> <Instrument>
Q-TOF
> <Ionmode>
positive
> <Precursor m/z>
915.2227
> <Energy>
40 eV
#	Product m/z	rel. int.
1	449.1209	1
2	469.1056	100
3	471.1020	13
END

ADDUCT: [2M+Na]+
NEUTRAL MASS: 446.1164
FORMULA: C23H24Cl2N2O3
FRAGMENTS: 469.1056 C23H24Cl2N2NaO3+
